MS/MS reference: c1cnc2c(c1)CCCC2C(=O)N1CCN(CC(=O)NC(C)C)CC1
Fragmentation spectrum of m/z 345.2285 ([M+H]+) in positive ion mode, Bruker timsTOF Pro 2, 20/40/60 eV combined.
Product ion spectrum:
99.0920 256 C5H11N2+
117.0578 272 C8H7N+
130.0658 56 C9H8N+
132.0813 654 C9H10N+
160.0766 212 C10H10NO+
186.1610 303 C9H20N3O+
203.1188 81 C12H15N2O+
229.1345 23 C14H17N2O+
258.1612 39 C15H20N3O+
345.2295 999 C19H29N4O2+
CCS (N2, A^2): 181.9
